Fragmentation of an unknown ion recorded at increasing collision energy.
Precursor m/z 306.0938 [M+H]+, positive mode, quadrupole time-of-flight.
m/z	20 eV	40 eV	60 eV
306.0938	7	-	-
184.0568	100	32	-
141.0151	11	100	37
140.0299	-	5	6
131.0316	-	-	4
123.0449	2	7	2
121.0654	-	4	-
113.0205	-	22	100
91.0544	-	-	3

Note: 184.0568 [C9H8F2NO+] is the top peak at low CE, replaced by 113.0205 [C6H3F2+] once the energy is high.
- Which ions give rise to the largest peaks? 184.0568 C9H8F2NO+, 141.0151 C7H3F2O+, 113.0205 C6H3F2+
- Which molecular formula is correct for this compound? C16H13F2NO3
- SMILES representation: O=C(c1cc(F)cc(F)c1)N1CCOc2cc(O)ccc2C1
